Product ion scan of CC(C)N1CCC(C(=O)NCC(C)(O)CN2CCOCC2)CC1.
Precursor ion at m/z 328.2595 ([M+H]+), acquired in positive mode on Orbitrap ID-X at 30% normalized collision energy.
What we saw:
strong (>30%): 100.076 [C5H10NO+] 140.107 [C8H14NO+] 154.123 [C9H16NO+] 157.134 [C8H17N2O+] 172.133 [C9H18NO2+] 310.250 [C17H32N3O2+] 328.260 [C17H34N3O3+]
medium (5-30%): 128.107 [C7H14NO+]
weak (<5%): 138.128 [C9H16N+] 241.191 [C13H25N2O2+]
